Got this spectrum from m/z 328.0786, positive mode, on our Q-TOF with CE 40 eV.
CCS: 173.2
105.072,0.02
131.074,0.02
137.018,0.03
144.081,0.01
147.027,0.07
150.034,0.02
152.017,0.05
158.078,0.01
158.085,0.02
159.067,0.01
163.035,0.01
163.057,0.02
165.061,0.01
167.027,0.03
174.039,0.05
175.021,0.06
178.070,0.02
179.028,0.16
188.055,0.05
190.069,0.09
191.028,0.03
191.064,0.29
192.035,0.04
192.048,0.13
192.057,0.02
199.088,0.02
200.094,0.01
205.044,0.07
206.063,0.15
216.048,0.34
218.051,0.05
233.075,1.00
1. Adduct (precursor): [M+H]+
2. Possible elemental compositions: C13H17N3O3S2 (+0.6 ppm), C15H16Cl2FN3 (+2.4 ppm), C14H10FN7S (+3.3 ppm), C21H10FNO2 (+5.4 ppm), C12H20Cl2FN3S (-7.9 ppm); 75 CHNOPSFCl formulas within 10 ppm
3. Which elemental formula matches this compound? C13H17N3O3S2
4. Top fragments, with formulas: 233.075 C12H13N2OS+, 218.051 C11H10N2OS+, 216.048 C12H10NOS+, 205.044 C10H9N2OS+, 192.035 C9H8N2OS+, 191.064 C10H11N2S+, 179.028 C8H7N2OS+, 137.018 C6H5N2S+
5. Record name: N-methyl-1-{3-oxo-8-thia-4,6-diazatricyclo[7.5.0.0,2,7]tetradeca-1(9),2(7),5-trien-5-yl}methanesulfonamide
6. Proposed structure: C1CCc2sc3nc(CS(=O)(=O)NC)[nH]c(=O)c3c2CC1
